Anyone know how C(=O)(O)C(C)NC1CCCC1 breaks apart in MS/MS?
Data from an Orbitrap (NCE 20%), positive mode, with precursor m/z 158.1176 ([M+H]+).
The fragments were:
- high, over 30%: 44.0493 [C2H6N+],69.0695 [C5H9+],80.0243,90.0546 [C3H8NO2+],158.1175 [C8H16NO2+]
- mid, 5 to 30%: 112.1119 [C7H14N+]
